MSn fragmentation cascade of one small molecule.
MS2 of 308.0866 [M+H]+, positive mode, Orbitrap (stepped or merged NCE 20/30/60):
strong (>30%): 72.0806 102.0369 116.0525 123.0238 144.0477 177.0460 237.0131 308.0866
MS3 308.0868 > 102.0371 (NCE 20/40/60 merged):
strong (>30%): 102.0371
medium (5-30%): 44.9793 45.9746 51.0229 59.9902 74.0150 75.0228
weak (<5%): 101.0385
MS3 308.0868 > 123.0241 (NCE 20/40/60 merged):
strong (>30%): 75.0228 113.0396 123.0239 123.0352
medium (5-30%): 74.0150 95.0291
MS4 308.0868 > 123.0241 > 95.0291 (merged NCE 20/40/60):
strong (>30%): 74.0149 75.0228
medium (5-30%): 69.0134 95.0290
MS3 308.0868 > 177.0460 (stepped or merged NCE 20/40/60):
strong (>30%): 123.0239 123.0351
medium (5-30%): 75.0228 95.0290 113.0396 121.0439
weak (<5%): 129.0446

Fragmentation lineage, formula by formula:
C14H15FN3O2S+ -(C10H7FN2O2)-> C4H8NS+
formula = C14H14FN3O2S
smiles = O=C(CSc1nnc(-c2ccccc2F)o1)N1CCCC1
